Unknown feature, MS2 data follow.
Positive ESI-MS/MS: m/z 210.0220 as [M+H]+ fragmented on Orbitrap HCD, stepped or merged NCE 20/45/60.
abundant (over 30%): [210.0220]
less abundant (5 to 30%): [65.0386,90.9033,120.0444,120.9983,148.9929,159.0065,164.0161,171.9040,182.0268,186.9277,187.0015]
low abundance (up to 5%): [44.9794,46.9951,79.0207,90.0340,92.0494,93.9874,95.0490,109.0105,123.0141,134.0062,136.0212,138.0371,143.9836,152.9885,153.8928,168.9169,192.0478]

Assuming [M+H]+, subtracting the adduct gives 210.0220 - 1.0073 = 209.0147 Da for the neutral.
Exam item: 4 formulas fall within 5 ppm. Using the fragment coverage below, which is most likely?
C9H7NO3S +0.3 ppm, 72%
C7HF2N5O -0.9 ppm, 10%
C7H9F2NS2 +1.3 ppm, 16%
C9H5ClFN3 -4.2 ppm, 7%
Alternative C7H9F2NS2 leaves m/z 148.9929 unexplained; C9H7NO3S annotates it as C7H3NOS+.
Assigned: C9H7NO3S; ppm error +0.3; rings + double bonds 7.
Peak-by-peak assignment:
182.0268 C8H8NO2S+, loss of carbon monoxide (CO)
164.0161 C8H6NOS+, loss of formic acid (or H2O + CO) (CH2O2)
148.9929 C7H3NOS+, loss of C2H5O2
136.0212 C7H6NS+, loss of C2H2O3
120.9983 C6H3NS+, loss of C3H5O3
Annotated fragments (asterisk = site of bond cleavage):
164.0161 *c1nsc2cc(OC)ccc12
148.9929 *Oc1ccc2c(*)nsc2c1
136.0212 *c1ccc2c(*)nsc2c1
Everything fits COc1ccc2c(C(=O)O)nsc2c1, a C9H7NO3S molecule.
